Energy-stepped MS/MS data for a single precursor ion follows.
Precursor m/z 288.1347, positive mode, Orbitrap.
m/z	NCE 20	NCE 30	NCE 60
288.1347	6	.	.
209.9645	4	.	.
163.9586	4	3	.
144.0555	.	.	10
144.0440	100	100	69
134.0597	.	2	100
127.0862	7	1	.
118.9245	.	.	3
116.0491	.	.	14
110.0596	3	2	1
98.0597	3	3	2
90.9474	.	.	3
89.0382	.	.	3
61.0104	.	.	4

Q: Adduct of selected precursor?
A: [M+H]+
Q: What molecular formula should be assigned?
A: C15H17N3O3
Q: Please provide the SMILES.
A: NC(=O)C1(O)CCN(C(=O)c2cccc3cc[nH]c23)CC1
